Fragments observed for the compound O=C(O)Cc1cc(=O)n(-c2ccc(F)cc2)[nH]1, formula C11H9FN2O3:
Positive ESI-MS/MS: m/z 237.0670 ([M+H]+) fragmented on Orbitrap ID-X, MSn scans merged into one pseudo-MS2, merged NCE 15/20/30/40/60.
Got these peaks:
67.0178 (20), 68.0130 (6), 109.0448 (5), 113.0397 (6), 125.0509 (7), 136.0557 (8), 191.0614 (100), 237.0669 (24)
